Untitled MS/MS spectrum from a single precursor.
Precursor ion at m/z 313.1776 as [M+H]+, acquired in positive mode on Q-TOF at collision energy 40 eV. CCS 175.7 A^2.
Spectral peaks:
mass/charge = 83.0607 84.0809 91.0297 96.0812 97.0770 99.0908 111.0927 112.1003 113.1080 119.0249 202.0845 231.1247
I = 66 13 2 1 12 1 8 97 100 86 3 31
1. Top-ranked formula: C16H20N6O
2. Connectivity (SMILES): C1(c2nccn2C)CN(C(=O)c2c[nH]c(C#N)c2)CCN1CC
